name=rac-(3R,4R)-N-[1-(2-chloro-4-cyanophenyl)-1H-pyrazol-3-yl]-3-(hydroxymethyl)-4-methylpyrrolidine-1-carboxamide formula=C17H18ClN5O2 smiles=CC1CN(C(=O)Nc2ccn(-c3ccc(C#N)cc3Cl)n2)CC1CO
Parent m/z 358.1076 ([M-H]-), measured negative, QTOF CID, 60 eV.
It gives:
strong (>30%): 151.0073 164.0254 166.0403 175.0068 180.0441 200.0015
medium (5-30%): 83.0501 108.0196 115.0311 171.9957 200.0095 202.0179
CCS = 190.0
